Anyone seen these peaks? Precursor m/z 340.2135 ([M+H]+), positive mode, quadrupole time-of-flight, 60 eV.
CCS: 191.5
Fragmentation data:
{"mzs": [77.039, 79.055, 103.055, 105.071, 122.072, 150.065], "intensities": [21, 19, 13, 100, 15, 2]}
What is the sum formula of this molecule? C19H25N5O
Structure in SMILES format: Cc1ccccc1CN1CCN(C(=O)C2CCc3nncn3C2)CC1
